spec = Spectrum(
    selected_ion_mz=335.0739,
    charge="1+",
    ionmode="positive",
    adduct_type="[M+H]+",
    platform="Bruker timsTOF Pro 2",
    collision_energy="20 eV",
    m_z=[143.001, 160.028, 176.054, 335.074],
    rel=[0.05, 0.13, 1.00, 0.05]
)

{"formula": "C15H15ClN4OS", "precursor_ion": "C15H16ClN4OS+", "groups": "amide; benzene ring; pyrazole; thiazole; aryl chloride", "smiles": "C(=O)(NC(C)(C)c1nc2ccccc2s1)c1nn(C)cc1Cl", "name": "N-[2-(1,3-benzothiazol-2-yl)propan-2-yl]-4-chloro-1-methyl-1H-pyrazole-3-carboxamide"}
